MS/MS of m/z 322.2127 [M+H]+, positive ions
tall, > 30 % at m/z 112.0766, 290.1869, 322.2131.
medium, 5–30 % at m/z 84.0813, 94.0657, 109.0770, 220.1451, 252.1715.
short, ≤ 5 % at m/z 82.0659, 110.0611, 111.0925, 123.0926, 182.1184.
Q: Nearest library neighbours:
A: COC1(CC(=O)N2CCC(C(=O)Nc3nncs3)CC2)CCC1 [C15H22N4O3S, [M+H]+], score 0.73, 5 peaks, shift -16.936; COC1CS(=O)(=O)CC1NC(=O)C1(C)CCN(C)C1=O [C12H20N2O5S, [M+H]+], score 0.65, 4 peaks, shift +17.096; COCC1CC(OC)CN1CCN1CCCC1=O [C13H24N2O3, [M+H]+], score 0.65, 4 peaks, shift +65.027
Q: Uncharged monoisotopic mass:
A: 321.2052
Q: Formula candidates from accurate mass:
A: C17H27N3O3 (+0.6 ppm), C10H24FN9O2 (+5.4 ppm), C15H26F3N3O (+8.2 ppm), C14H31N3O3S (-9.9 ppm); 15 CHNOPSFCl formulas within 10 ppm
Q: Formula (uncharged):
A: C17H27N3O3
Q: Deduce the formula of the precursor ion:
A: C17H28N3O3+
Q: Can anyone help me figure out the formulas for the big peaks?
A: 290.1869 C16H24N3O2+, 252.1715 C13H22N3O2+, 220.1451 C12H18N3O+, 112.0766 C6H10NO+, 111.0925 C6H11N2+, 109.0770 C6H9N2+, 94.0657 C6H8N+, 84.0813 C5H10N+
Q: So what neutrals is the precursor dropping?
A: CH4O (methanol) to 290.1869
Q: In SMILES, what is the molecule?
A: CCCC(=O)N1CCC(c2nc(C(C)(OC)C3CC3)no2)CC1
Q: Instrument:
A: Bruker timsTOF Pro 2
Q: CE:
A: 20/40/60 eV combined
Q: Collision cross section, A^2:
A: 170.3
